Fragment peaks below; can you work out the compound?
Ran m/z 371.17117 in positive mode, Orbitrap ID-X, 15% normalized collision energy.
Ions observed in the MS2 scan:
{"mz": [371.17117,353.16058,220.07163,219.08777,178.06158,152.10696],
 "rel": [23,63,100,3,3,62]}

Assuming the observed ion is [M+H]+, M is 371.17117 - 1.0073 = 370.1639 Da.
Mass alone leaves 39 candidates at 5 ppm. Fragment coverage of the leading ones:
C19H22N4O4 -0.6 ppm, 100%
C14H23ClN8O2 +1.7 ppm, 100%
C13H23N8O3P +2.2 ppm, 100%
Result: C19H22N4O4 (-0.6 ppm, RDBE 11). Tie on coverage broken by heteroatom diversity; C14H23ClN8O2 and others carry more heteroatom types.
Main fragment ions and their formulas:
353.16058 C19H21N4O3+, loss of water (H2O)
220.07163 C10H10N3O3+, loss of C9H13NO
152.10696 C9H14NO+, loss of C10H9N3O3
Portions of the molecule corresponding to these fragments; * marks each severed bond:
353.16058 *CC(Cc1ccccc1)NC(=O)CCc1c(C)[nH]c2cc(=O)[nH]n2c1=O
220.07163 *C(=O)CCc1c(C)[nH]c2cc(=O)[nH]n2c1=O
152.10696 *NC(CO)Cc1ccccc1
Pretty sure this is N-(1-benzyl-2-hydroxy-ethyl)-3-(5-methyl-2,7-dioxo-1,4-dihydropyrazolo[1,5-a]pyrimidin-6-yl)propanamide, C19H22N4O4, SMILES Cc1[nH]c2cc(=O)[nH]n2c(=O)c1CCC(=O)NC(CO)Cc1ccccc1.
